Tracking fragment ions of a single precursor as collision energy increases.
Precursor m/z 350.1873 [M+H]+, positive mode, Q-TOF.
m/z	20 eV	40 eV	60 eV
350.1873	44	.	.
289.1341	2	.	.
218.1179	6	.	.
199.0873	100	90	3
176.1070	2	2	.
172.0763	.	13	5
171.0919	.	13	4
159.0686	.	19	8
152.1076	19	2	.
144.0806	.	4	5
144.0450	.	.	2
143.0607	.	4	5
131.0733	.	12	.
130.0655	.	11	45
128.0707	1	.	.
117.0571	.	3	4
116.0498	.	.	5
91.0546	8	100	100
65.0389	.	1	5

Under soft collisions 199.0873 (C12H11N2O+) leads; under hard collisions 91.0546 (C7H7+) leads.
FORMULA	C21H23N3O2
NAME	2-(4-benzylmorpholin-2-yl)-N-[4-(cyanomethyl)phenyl]acetamide
SMILES	N#CCc1ccc(NC(=O)CC2CN(Cc3ccccc3)CCO2)cc1
